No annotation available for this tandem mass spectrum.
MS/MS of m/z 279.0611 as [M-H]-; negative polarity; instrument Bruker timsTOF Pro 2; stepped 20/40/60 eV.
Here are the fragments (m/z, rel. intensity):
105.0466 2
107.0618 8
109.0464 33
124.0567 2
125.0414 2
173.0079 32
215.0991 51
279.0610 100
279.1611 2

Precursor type [M-H]-; M(neutral) = 279.0611 + 1.0073 = 280.0684 Da.
Of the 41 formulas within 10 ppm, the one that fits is C13H13FN2O2S (+0.7 ppm, RDBE 8).
Interpreting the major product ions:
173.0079 C7H6FO2S-, loss of C6H6N2
109.0464 C7H6F-, loss of C6H6N2O2S
107.0618 C6H7N2-, loss of C7H5FO2S
Cleavage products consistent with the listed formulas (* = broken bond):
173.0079 *S(=O)(=O)c1ccc(F)c(C)c1
109.0464 *c1ccc(F)c(C)c1
107.0618 *Nc1ncccc1C
The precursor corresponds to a C13H13FN2O2S species with structure Cc1cc(S(=O)(=O)Nc2ncccc2C)ccc1F.
